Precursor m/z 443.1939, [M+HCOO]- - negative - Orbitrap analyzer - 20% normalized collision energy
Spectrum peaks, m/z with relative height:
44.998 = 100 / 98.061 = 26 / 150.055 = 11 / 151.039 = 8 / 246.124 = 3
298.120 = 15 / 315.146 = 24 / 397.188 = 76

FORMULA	C21H26N4O4
SMILES	COc1cccc(C(=O)NCC(=O)N2CCCCC2c2nnc(C3CCC3)o2)c1
